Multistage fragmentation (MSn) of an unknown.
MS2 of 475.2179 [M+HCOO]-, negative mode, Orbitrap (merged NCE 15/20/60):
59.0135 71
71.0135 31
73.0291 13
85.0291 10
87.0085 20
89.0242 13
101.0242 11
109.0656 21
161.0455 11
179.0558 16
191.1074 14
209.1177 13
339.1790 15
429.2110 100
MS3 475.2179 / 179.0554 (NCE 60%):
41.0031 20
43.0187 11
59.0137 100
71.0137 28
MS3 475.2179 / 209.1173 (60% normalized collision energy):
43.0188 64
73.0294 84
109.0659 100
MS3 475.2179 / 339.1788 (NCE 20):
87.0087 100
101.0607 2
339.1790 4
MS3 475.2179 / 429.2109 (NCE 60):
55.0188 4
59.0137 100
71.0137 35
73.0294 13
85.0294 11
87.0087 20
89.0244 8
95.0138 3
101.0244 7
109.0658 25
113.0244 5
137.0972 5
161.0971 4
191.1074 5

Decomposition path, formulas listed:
C22H35O11-, minus C16H24O5 gives C6H11O6-
C22H35O11-, minus C10H18O8 gives C12H17O3-
C22H35O11-, minus C4H8O5 gives C18H27O6-
C22H35O11-, minus CH2O2 gives C21H33O9-
{"formula": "C21H34O9", "smiles": "CC1=C2CC(O)(C(C)(C)O)C(OC3OC(CO)C(O)C(O)C3O)CC(C)C2CC1=O", "reported_from": "Gardenia jasminoides"}
